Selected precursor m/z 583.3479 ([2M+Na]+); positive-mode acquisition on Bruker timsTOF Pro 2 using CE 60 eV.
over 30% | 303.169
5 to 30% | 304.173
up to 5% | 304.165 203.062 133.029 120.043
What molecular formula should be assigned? C15H24N2O3. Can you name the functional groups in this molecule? amide; lactam; piperidine. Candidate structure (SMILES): O=C1CCCC(C(=O)N2CCC(OCC3CC3)CC2)N1.
